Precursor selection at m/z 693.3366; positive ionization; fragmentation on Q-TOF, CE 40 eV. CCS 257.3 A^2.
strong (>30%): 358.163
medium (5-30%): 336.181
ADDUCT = [2M+Na]+
NEUTRAL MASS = 335.1733
FORMULA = C18H25NO5
PRECURSOR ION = C36H50N2NaO10+
